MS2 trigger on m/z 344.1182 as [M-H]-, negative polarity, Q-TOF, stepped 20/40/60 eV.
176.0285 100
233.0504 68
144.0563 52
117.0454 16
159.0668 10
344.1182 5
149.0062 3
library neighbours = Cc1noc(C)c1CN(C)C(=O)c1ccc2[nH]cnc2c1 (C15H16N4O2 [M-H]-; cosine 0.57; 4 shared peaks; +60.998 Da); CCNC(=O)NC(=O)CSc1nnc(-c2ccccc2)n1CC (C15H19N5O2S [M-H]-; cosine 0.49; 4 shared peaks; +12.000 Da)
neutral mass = 345.1259
formula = C16H19N5O2S
rdbe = 10
smiles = O=C(CSc1nncn1-c1ccccc1)NC(=O)NC1CCCC1
name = 1-cyclopentyl-3-{2-[(4-phenyl-4H-1,2,4-triazol-3-yl)sulfanyl]acetyl}urea
